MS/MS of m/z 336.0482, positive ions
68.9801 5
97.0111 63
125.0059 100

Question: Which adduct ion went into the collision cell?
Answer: [M+H]+
Question: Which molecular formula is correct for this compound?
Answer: C14H13N3O3S2
Question: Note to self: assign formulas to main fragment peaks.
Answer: 97.0111 C5H5S+
Question: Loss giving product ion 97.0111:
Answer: C9H9N3O3S
Question: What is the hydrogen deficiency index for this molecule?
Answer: 10
Question: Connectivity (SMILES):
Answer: o1nc(-c2cccc(NS(C)(=O)=O)c2)nc1-c1cscc1C
Question: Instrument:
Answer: Bruker timsTOF Pro 2
Question: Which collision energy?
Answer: 60 eV
